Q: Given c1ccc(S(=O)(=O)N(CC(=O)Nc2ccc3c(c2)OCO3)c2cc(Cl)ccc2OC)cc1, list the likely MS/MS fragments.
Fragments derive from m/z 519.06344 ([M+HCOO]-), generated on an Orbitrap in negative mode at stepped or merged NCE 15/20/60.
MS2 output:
mz = [473.05627, 296.01385, 280.99060, 276.04098, 271.02564, 261.01862, 247.03896, 233.02399, 232.01614, 217.02922, 216.02124, 141.00098]
ab = [100, 11, 14, 10, 5, 23, 5, 19, 11, 24, 12, 64]
label = ["C22H18ClN2O6S-", "", "", "", "", "", "", "", "", "", "", "C6H5O2S-"]
